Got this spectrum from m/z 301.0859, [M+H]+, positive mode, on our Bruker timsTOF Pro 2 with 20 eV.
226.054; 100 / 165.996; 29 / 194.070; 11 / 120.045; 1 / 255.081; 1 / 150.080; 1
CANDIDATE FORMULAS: C12H16N2O5S (+2.1 ppm), C8H7F3N10 (-7.0 ppm), C12H19ClF2O2S (+8.0 ppm); 57 CHNOPSFCl formulas within 10 ppm
FORMULA: C12H16N2O5S
GROUPS: carboxylic acid, amide, aniline nitrogen, sulfonamide, benzene ring
SMILES: CCCS(=O)(=O)Nc1ccccc1C(=O)NCC(=O)O
NAME: 2-{[2-(propane-1-sulfonamido)phenyl]formamido}acetic acid
